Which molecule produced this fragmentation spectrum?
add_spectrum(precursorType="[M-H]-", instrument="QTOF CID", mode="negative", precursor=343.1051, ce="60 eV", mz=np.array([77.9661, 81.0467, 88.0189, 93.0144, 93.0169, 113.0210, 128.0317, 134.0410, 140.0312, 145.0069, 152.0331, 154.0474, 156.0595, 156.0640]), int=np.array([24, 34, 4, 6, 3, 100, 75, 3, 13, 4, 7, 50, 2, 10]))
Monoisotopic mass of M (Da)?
344.1119
Precursor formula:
C14H17F2N4O2S-
Peak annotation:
154.0474 C8H6F2N-, 128.0317 C6H4F2N-, 113.0210 C6H3F2-
Any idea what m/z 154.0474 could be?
C8H6F2N-
Which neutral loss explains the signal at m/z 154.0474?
C6H11N3O2S
Identify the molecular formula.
C14H18F2N4O2S
Sum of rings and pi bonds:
7
Notes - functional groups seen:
aniline nitrogen, sulfonamide, benzene ring, pyrazole, aryl fluoride
Annotated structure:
CCN(CCNS(=O)(=O)c1cnn(C)c1)c1ccc(F)c(F)c1
